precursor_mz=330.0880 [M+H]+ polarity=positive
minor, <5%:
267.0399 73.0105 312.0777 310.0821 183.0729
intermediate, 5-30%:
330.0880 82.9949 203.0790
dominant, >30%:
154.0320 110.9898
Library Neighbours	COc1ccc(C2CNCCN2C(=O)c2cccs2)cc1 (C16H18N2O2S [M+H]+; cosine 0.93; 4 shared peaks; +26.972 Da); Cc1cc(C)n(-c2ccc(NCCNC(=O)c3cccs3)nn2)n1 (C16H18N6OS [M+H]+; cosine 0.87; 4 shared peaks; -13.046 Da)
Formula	C14H14F3N3OS
Fragments	267.0399 C12H9F2N2OS+; 203.0790 C9H10F3N2+; 154.0320 C7H8NOS+; 110.9898 C5H3OS+; 82.9949 C4H3S+
Smiles	c1cc(C(=O)NCCn2nc(C(F)(F)F)cc2C2CC2)cs1
Instrument	Orbitrap ID-X, MSn scans merged into one pseudo-MS2
Collision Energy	NCE 20/30/40/60 merged
